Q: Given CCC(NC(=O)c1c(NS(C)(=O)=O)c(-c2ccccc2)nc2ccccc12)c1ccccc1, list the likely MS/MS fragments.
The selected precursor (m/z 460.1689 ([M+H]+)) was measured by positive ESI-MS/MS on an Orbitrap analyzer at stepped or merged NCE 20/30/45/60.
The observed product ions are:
high: 218.0845; 220.1002; 325.0650; 219.0924 [C15H11N2+]; 247.0874 [C16H11N2O+]
mid: 91.0542 [C7H7+]; 460.1697 [C26H26N3O3S+]; 262.0986 [C16H12N3O+]; 235.0874; 352.1451 [C23H18N3O+]; 263.0822; 380.1770 [C25H22N3O+]; 245.0718 [C16H9N2O+]; 233.0717
low: 324.1505 [C22H18N3+]; 262.0730; 217.0769 [C15H9N2+]; 119.0856 [C9H11+]; 204.0812 [C15H10N+]; 248.0948 [C16H12N2O+]
